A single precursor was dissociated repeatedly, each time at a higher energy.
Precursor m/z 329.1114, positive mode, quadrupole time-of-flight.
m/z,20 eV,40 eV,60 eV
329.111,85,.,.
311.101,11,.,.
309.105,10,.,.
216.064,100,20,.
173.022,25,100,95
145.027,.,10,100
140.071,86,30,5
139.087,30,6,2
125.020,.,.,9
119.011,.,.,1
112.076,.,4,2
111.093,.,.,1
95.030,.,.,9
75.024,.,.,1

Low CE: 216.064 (C10H9F3NO+) most intense. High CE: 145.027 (C7H4F3+) most intense.
By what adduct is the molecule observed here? [M+H]+. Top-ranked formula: C15H15F3N2O3. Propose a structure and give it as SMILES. O=C(NCCN1C(=O)CCCC1=O)c1cccc(C(F)F)c1F.
